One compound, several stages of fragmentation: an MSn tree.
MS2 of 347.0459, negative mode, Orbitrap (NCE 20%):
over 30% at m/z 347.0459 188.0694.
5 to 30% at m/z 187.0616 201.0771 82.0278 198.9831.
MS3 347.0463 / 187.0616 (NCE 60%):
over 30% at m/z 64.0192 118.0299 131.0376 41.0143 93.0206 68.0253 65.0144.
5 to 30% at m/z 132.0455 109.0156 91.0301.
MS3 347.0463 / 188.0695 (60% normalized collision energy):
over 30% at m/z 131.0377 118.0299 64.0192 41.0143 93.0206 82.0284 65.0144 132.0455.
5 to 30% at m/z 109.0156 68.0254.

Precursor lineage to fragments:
C16H13Cl2N4O-, minus C7H6Cl2 gives C9H7N4O-
C16H13Cl2N4O-, minus C7H5Cl2 gives C9H8N4O-
1. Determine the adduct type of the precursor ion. [M-H]-
2. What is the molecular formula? C16H14Cl2N4O
3. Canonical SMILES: Clc1cccc(Cl)c1COc1cccc(CNc2ncn[nH]2)c1
